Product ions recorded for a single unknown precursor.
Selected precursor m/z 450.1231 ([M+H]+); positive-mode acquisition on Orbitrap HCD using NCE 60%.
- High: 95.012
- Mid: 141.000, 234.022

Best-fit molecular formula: C22H19N5O4S. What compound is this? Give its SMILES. Cc1cc(NC(=O)c2ccco2)sc1C(=O)NC(C(=O)Nc1cn[nH]c1)c1ccccc1.
